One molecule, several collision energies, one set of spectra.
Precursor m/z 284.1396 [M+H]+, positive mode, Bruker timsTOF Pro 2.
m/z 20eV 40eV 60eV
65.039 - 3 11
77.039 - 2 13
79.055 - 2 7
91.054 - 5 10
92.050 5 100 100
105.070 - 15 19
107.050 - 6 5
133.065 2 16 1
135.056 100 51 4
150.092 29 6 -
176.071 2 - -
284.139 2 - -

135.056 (C7H7N2O+) is most intense at low collision energy but is overtaken by 92.050 (C6H6N+) at high collision energy.
What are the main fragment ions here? 150.092 C9H12NO+, 135.056 C7H7N2O+, 133.065 C9H9O+, 105.070 C8H9+, 92.050 C6H6N+, 91.054 C7H7+, 77.039 C6H5+, 65.039 C5H5+
Molecular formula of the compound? C16H17N3O2
2D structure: c1cccc2c1CN(C(=O)NCc1ccccn1)CCO2
What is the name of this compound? N-[(pyridin-2-yl)methyl]-2,3,4,5-tetrahydro-1,4-benzoxazepine-4-carboxamide
